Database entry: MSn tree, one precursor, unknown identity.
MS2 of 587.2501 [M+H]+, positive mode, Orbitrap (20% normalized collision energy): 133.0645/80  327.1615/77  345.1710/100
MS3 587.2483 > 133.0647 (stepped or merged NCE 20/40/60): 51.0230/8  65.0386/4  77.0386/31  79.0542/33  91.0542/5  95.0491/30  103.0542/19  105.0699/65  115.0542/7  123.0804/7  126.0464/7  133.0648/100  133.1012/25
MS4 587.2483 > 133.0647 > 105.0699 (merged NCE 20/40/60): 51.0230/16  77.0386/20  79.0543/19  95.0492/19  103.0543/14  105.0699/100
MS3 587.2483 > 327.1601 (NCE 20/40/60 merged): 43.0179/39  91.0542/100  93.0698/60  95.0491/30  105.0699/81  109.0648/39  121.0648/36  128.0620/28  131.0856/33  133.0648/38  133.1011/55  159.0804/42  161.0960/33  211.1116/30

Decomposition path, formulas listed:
C31H39O11+ -(C22H30O10)-> C9H9O+ -(CO)-> C8H9+
C31H39O11+ -(C11H16O7)-> C20H23O4+
Formula	C31H38O11
Smiles	CC(=O)OC1C(=O)C2(C)C(O)CC3OCC3(OC(C)=O)C2C(OC(=O)c2ccccc2)C2(O)CC(O)C(C)=C1C2(C)C
Name	Baccatin III
